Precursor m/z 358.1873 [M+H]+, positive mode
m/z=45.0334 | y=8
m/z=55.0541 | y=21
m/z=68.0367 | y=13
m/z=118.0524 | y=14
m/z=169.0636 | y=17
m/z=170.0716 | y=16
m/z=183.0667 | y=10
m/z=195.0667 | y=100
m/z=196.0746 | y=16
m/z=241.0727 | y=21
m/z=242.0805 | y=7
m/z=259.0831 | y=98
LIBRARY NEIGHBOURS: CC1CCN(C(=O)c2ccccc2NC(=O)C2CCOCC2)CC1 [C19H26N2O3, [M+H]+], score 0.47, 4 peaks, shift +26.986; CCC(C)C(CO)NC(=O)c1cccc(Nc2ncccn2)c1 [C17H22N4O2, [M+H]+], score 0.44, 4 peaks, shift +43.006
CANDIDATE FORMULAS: C18H23N5O3 (-0.2 ppm), C17H31Cl2F2N (-0.4 ppm), C14H27F3N3O2P (+2.0 ppm), C15H32FNO3S2 (-2.1 ppm), C15H29F2NO4S (+4.2 ppm); 23 CHNOPSFCl formulas within 5 ppm
FORMULA: C18H23N5O3
RDBE: 10
GROUPS: amide, alcohol, pyrazole
SMILES: CC(C)(C)C(CO)NC(=O)c1nn(-c2c[n+]([O-])ccn2)c2c1CC1CC21
NAME: Olorinab
INSTRUMENT: Orbitrap ID-X
COLLISION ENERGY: NCE 60%
